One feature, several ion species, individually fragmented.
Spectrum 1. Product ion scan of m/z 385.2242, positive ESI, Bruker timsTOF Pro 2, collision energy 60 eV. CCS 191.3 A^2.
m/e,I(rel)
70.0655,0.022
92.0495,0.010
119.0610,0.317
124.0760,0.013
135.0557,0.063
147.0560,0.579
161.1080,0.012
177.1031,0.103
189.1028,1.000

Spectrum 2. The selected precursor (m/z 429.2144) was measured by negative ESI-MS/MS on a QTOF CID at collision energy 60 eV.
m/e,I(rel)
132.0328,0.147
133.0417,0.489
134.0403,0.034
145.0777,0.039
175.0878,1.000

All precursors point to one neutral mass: 384.2169 from 385.2242 as [M+H]+, 384.2162 from 429.2144 as [M+HCOO]-.
- Formula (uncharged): C21H28N4O3
- What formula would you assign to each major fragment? from the [M+HCOO]- precursor, 175.0878 C10H11N2O-; 145.0777 C9H9N2-; 133.0417 C7H5N2O-; 132.0328 C7H4N2O-
- Top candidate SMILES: CCCn1c(=O)n(CCC(=O)N2CCCC2C(=O)NC2CC2)c2ccccc21
